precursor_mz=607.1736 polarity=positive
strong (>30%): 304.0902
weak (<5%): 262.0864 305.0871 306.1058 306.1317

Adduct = [2M+H]+
Formula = C15H11F2N3O2
Instrument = Bruker timsTOF Pro 2
Collision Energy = 20 eV
Ccs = 219.2
